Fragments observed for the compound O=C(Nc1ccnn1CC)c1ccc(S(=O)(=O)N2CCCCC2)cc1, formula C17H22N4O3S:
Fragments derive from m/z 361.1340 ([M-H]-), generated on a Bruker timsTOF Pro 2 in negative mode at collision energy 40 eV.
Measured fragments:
intense (> 30 %): 213.0907 | moderate (5–30 %): 139.9935,148.0435 [C5H10NO2S-],224.0748 [C11H14NO2S-],333.1019 [C15H17N4O3S-],361.1332 [C17H21N4O3S-] | faint (≤ 5 %): 108.0203 [C4H2N3O-],185.0594
CCS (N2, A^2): 192.8
